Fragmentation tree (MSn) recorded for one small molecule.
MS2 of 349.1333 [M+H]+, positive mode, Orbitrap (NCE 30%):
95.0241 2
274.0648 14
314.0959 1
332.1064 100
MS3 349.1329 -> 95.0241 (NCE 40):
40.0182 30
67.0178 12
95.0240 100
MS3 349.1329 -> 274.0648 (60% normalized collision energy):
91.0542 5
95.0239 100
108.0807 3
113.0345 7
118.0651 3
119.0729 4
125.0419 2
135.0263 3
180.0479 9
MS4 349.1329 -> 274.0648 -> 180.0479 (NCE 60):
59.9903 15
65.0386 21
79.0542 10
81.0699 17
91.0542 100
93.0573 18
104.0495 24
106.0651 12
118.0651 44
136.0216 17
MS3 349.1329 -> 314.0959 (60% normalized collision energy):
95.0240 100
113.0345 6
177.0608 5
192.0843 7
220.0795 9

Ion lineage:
C16H21N4O3S+ -(C12H18N2O2S)-> C4H3N2O+
C16H21N4O3S+ -(C3H9NO)-> C13H12N3O2S+ -(C4H2N2O)-> C9H10NOS+
C16H21N4O3S+ -(H5NO)-> C16H16N3O2S+
- From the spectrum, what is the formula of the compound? C16H20N4O3S
- Tentative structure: CC1(C)Cc2c(sc(NC(=O)c3ccn[nH]3)c2C(N)=O)C(C)(C)O1
